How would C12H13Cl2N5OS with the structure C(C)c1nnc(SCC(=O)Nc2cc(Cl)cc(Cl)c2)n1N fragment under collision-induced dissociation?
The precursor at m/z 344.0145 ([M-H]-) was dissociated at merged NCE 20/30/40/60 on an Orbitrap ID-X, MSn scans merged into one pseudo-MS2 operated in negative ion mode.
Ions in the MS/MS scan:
183.0343 : 100%,
57.9756 : 26%,
41.9984 : 20%,
137.0468 : 15%,
159.9724 : 13%,
127.0210 : 9%,
122.0234 : 9%,
128.0288 : 9%,
143.0395 : 4%,
56.9803 : 3%,
66.0097 : 3%,
141.0240 : 2%
